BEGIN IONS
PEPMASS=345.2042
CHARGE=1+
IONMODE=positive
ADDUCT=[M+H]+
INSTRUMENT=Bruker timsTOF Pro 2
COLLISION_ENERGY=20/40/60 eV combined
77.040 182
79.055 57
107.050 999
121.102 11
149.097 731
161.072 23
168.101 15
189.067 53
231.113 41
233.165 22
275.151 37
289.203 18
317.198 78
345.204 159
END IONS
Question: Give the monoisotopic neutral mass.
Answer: 344.1961
Question: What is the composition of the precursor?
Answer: C17H25N6O2+
Question: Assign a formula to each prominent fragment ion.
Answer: 149.097 C10H13O+; 107.050 C7H7O+; 77.040 C6H5+
Question: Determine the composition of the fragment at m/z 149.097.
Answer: C10H13O+
Question: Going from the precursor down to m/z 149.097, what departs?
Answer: C7H12N6O
Question: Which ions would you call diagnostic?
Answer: 77.040 = phenyl
Question: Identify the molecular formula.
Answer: C17H24N6O2
Question: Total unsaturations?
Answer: 9
Question: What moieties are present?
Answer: amide, tertiary amine, benzene ring, piperazine
Question: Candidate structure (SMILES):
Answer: CC(C)Oc1cccc(CN2CCN(C(=O)Cn3cnnn3)CC2)c1
